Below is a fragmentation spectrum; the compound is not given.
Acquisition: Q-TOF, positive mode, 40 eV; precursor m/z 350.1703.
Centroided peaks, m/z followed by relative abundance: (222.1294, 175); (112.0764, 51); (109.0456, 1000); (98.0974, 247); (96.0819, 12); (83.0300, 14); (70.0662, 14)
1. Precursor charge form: [M+H]+
2. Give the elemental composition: C18H24FN3OS
3. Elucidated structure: CC(C)c1nnc(CN2CCC(OCc3ccccc3F)CC2)s1
